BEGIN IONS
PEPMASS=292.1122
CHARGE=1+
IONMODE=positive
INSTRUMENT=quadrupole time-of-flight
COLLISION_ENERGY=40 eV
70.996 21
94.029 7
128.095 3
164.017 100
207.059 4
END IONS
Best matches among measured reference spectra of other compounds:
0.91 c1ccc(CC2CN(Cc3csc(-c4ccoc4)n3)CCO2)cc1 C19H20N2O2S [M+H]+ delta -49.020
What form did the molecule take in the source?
[M+H]+
Formula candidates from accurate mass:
C14H14F5N (+1.0 ppm), C6H19ClFN7OS (+1.7 ppm), C14H17N3O2S (+2.7 ppm); 35 CHNOPSFCl formulas within 10 ppm
Chemical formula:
C14H17N3O2S
Q: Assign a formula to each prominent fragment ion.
207.059 C10H11N2OS+, 164.017 C8H6NOS+, 94.029 C5H4NO+
Proposed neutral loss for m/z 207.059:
C4H7NO
What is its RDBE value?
8
Predicted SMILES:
CCC1C(=O)NCCN1Cc1csc(-c2ccoc2)n1
Name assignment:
3-ethyl-4-{[2-(furan-3-yl)-1,3-thiazol-4-yl]methyl}piperazin-2-one
